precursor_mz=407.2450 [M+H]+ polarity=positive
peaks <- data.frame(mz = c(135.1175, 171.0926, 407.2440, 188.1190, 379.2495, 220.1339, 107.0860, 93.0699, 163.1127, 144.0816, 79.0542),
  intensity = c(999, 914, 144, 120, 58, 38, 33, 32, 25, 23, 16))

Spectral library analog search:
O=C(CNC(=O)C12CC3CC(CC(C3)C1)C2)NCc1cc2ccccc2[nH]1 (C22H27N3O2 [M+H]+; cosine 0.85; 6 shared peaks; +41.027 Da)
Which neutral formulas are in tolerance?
C12H33F2N8O3P (-1.0 ppm), C22H35N2O3P (-2.0 ppm), C24H30N4O2 (+2.1 ppm); 56 CHNOPSFCl formulas within 10 ppm
Which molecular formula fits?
C24H30N4O2
Proposed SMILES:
CC(NC(=O)CNC(=O)C12CC3CC(CC(C3)C1)C2)c1ccc(-n2ccnc2)cc1
MS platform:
Bruker timsTOF Pro 2
Which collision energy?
40 eV
CCS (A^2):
211.0
